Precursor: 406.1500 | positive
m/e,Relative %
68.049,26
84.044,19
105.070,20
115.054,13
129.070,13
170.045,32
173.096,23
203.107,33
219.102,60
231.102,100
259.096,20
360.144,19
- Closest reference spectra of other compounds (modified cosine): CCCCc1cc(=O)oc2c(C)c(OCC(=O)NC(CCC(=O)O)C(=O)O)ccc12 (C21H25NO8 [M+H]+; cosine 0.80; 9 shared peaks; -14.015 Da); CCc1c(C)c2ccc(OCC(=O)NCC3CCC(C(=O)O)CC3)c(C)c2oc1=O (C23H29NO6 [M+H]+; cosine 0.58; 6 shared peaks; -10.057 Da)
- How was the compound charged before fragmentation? [M+H]+
- Formula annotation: C20H23NO8
- Observed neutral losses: CH2O2 (formic acid (or H2O + CO)) to 360.144
- Report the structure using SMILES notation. CCCc1cc(=O)oc2c(C)c(OCC(=O)NC(CCC(=O)O)C(=O)O)ccc12
- Record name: EiM07-16914
- MS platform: Orbitrap ID-X, MSn scans merged into one pseudo-MS2
- CE: NCE 20/30/40/60 merged
